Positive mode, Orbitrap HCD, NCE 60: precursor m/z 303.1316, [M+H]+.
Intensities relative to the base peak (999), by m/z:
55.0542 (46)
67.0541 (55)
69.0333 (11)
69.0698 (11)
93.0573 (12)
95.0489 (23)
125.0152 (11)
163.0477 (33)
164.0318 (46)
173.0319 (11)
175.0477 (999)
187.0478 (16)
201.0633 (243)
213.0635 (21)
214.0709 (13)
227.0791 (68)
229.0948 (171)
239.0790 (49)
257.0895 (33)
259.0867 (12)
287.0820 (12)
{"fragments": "229.0948 C11H12F3N2+, 227.0791 C11H10F3N2+, 201.0633 C9H8F3N2+, 175.0477 C7H6F3N2+, 67.0541 C5H7+", "formula": "C14H17F3N2O2", "groups": "ester; aniline nitrogen; pyridine; piperidine; trifluoromethyl", "smiles": "CCOC(=O)C1CCN(c2ccc(C(F)(F)F)cn2)CC1"}
